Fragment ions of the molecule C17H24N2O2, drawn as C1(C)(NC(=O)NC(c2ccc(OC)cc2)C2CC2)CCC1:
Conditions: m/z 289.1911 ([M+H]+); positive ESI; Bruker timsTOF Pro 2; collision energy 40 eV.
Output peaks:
91.0548 (32) <C7H7+>; 107.0494 (16) <C7H7O+>; 119.0494 (13) <C8H7O+>; 121.0647 (42) <C8H9O+>; 128.0624 (12) <C10H8+>; 129.0677 (14); 146.0727 (59) <C10H10O+>; 161.0968 (100) <C11H13O+>
